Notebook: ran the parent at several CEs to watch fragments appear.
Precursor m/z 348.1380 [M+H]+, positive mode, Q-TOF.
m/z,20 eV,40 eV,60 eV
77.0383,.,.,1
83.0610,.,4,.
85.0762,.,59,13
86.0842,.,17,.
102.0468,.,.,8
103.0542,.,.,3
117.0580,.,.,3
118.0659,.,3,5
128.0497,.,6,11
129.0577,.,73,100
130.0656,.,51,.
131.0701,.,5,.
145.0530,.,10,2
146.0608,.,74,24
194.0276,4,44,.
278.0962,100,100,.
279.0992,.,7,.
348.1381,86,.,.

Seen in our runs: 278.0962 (C13H16N3O2S+) tops the low-energy scan, 129.0577 (C9H7N+) tops the high-energy scan.
{"fragments": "278.0962 C13H16N3O2S+; 194.0276 C9H8NO2S+; 130.0656 C9H8N+; 129.0577 C9H7N+; 128.0497 C9H6N+; 86.0842 C4H10N2+; 85.0762 C4H9N2+", "formula": "C17H21N3O3S", "smiles": "C1CN(S(=O)(=O)c2cccc3cnccc23)CCN1C(=O)CCC"}
